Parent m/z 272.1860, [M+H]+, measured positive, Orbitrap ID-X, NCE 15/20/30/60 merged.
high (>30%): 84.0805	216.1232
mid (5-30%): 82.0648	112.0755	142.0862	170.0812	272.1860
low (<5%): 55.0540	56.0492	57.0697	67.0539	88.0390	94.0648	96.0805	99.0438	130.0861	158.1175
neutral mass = 271.1784
precursor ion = C14H26NO4+
diagnostic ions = 84.0805 = tetrahydropyridinium (piperidine type), 57.0697 = butyl cation
formula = C14H25NO4
smiles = CCOC(=O)C1CCN(C(=O)COC(C)CC)CC1
